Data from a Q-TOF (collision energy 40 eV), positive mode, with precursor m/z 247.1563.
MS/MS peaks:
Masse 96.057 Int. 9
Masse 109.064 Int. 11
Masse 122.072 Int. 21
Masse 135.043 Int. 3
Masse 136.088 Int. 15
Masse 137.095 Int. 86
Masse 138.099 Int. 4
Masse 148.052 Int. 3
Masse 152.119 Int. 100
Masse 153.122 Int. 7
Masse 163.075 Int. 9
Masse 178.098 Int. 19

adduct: [M+H]+
neutral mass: 246.1481
formula: C13H18N4O
smiles: CC#CCNC(=O)Nc1ccc(C(C)(C)C)nn1
